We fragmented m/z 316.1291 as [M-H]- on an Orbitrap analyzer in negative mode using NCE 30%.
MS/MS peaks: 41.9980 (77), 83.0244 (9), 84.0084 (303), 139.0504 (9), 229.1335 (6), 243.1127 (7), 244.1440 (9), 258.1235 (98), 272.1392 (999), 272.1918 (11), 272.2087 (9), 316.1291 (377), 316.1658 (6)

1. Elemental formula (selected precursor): C16H18N3O4-
2. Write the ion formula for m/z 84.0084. C3H2NO2-
3. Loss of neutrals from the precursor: CO2 (carbon dioxide) to 272.1392
4. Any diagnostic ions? 41.9980 = cyanate
5. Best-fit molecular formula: C16H19N3O4
6. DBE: 9
7. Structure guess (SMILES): O=C(O)CN1C(=O)NC2(CCN(Cc3ccccc3)CC2)C1=O
